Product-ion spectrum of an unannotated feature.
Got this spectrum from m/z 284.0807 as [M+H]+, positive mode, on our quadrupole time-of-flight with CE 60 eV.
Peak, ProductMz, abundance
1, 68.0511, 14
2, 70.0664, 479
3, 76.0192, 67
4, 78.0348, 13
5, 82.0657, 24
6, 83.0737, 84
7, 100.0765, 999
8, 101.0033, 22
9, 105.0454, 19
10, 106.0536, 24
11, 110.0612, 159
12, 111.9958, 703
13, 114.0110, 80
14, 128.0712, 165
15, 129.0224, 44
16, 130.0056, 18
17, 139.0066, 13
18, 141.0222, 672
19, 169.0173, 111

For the [M+H]+ case the neutral comes to 284.0807 - 1.0073 = 283.0734 Da.
Elemental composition C12H14ClN3O3 (+3.7 ppm, RDBE 7), picked from 34 formulas within 10 ppm.
Taking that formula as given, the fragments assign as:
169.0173 C7H6ClN2O+, loss of C5H9NO2
141.0222 C6H6ClN2+, loss of C6H9NO3
128.0712 C6H10NO2+, loss of C6H5ClN2O
114.0110 C5H5ClN+, loss of C7H10N2O3
111.9958 C5H3ClN+, loss of C7H12N2O3
110.0612 C6H8NO+, loss of C6H7ClN2O2
100.0765 C5H10NO+, loss of C7H5ClN2O2
83.0737 C5H9N+, loss of C7H6ClN2O3
70.0664 C4H8N+, loss of C8H7ClN2O3; pyrrolinium (proline/pyrrolidine immonium)
Which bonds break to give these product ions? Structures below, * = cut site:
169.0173 *CC(=O)Nc1ccc(Cl)cn1
128.0712 *CN1CCCC1C(=O)O
114.0110 *c1ccc(Cl)cn1
111.9958 *c1ccc(Cl)cn1
Pretty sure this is O=C(CN1CCCC1C(=O)O)Nc1ccc(Cl)cn1 - formula checks out as C12H14ClN3O3.
